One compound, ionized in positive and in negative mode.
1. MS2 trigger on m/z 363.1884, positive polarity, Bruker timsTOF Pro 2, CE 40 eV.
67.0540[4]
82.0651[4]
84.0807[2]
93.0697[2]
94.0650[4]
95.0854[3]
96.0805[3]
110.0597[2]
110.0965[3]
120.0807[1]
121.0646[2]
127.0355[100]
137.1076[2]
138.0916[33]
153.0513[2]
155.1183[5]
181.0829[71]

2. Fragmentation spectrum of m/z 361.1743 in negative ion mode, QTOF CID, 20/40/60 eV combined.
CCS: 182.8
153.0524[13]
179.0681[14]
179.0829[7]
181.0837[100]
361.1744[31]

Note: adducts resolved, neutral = 362.1811 from 363.1884 as [M+H]+, 362.1816 from 361.1743 as [M-H]-.
1. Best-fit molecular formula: C20H24F2N2O2
2. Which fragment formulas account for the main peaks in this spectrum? from the [M-H]- precursor, 181.0837 C11H11F2-, 179.0829 C9H11N2O2-, 179.0681 C11H9F2-, 153.0524 C9H7F2-
3. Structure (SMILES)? O=C1CCC(NC(=O)C2(c3cc(F)cc(F)c3)CCCC2)C2(CCC2)N1
